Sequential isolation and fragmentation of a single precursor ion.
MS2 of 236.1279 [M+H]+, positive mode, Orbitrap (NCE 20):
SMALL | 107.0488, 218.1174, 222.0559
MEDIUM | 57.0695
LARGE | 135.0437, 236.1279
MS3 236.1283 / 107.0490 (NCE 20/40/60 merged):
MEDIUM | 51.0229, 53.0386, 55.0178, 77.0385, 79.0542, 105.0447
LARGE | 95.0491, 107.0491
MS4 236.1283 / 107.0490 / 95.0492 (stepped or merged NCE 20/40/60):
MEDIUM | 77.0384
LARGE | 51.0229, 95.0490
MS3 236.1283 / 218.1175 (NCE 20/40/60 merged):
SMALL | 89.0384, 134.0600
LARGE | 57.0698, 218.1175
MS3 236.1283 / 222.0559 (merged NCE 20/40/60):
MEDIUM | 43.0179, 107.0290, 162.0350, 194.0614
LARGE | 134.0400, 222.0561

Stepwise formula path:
C13H18NO3+, minus C6H11NO2 gives C7H7O+, minus C gives C6H7O+
C13H18NO3+, minus H2O gives C13H16NO2+
{"formula": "C13H17NO3", "smiles": "CC(C)(C)C(=O)NCc1ccc(C(=O)O)cc1", "name": "4-[(2,2-DIMETHYLPROPANAMIDO)METHYL]BENZOIC ACID"}
